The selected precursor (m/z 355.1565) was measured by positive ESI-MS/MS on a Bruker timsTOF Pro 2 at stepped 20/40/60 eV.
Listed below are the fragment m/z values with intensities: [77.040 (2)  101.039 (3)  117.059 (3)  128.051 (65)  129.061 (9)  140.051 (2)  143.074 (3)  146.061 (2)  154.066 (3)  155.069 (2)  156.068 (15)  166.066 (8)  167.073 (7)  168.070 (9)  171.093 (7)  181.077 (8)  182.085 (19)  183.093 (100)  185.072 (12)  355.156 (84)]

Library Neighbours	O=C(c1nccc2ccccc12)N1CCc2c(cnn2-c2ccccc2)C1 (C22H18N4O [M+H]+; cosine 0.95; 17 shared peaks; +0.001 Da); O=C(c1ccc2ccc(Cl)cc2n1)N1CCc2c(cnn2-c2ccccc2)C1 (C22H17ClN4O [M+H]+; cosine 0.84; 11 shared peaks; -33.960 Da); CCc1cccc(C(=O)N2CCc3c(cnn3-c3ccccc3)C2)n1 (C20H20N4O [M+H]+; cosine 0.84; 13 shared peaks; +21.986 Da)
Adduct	[M+H]+
Candidate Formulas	C13H27ClN4O3S (0.0 ppm), C22H18N4O (+3.3 ppm), C17H24FN2O3P (-4.6 ppm), C14H22N6O3S (+5.1 ppm), C17H18F4N4 (+7.0 ppm); 65 CHNOPSFCl formulas within 10 ppm
Formula	C22H18N4O
Precursor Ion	C22H19N4O+
Diagnostic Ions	77.040 = phenyl
Smiles	O=C(c1ccc2ccccc2n1)N1CCc2c(cnn2-c2ccccc2)C1
Name	2-{1-phenyl-1H,4H,5H,6H,7H-pyrazolo[4,3-c]pyridine-5-carbonyl}quinoline
